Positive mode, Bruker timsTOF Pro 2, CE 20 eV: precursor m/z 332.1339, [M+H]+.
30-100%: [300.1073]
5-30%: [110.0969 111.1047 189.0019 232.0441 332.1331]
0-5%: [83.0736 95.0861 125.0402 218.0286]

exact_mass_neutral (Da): 331.1254. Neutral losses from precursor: CH4O (methanol) to 300.1073. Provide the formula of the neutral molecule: C15H22FNO4S. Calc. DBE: 5. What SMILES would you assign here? COCC1CCCCN(S(=O)(=O)c2ccc(F)c(OC)c2)C1.
